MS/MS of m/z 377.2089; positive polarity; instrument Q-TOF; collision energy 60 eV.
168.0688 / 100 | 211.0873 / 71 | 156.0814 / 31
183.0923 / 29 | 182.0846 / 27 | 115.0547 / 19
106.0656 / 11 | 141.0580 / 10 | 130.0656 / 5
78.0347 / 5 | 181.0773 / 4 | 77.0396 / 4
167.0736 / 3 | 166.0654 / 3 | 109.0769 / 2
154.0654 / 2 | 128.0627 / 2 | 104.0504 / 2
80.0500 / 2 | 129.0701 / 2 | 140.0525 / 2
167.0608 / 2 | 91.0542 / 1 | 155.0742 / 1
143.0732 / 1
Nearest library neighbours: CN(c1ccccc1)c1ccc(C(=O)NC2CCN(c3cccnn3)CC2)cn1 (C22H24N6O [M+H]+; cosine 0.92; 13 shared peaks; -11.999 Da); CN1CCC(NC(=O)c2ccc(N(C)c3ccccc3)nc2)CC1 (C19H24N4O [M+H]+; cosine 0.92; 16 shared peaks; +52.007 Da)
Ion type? [M+H]+
Based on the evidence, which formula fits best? C21H24N6O
Annotated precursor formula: C21H25N6O+
Which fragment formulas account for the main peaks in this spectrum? 211.0873 C13H11N2O+, 183.0923 C12H11N2+, 182.0846 C12H10N2+, 181.0773 C12H9N2+, 168.0688 C11H8N2+, 106.0656 C7H8N+, 78.0347 C5H4N+, 77.0396 C6H5+
Rings/DBs: 13
Predicted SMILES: CN(c1ccccc1)c1ccc(C(=O)N2CC(N)C(c3nccn3C)C2)cn1
Name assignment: 5-[(3S,4R)-3-amino-4-(1-methyl-1H-imidazol-2-yl)pyrrolidine-1-carbonyl]-N-methyl-N-phenylpyridin-2-amine
